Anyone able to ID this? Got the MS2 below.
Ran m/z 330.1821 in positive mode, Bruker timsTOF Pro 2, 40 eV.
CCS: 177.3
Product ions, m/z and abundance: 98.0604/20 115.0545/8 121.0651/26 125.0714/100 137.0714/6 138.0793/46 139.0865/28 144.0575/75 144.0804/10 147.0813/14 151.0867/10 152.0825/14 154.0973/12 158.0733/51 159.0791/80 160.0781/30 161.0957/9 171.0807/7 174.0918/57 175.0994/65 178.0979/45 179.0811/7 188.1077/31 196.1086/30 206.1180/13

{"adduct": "[M+H]+", "formula": "C18H23N3O3", "smiles": "CCc1cc(O)nc(CN2CC(O)CC2c2cccc(OC)c2)n1"}
